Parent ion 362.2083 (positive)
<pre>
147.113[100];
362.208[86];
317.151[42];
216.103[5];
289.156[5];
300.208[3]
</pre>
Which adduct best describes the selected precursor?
[M+H]+
Possible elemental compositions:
C12H27N9O2S (+0.5 ppm), C22H26F3N (-2.0 ppm), C19H27N3O4 (+2.4 ppm), C17H32FN3S2 (-3.2 ppm), C19H28ClN5 (-6.4 ppm); 36 CHNOPSFCl formulas within 10 ppm
Molecular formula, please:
C19H27N3O4
Annotated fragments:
317.151 C17H21N2O4+, 289.156 C16H21N2O3+, 216.103 C13H14NO2+, 147.113 C6H15N2O2+
What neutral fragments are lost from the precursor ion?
C2H7N (dimethylamine or ethylamine) to 317.151
What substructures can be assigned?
carboxylic acid; amide; lactam; tertiary amine; benzene ring
Canonical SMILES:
OC(=O)CN(CCN(C)C)C(=O)C1CCN(c2ccc(C)c(C)c2)C1=O
Instrument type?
Bruker timsTOF Pro 2
Which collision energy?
20 eV
CCS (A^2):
188.0
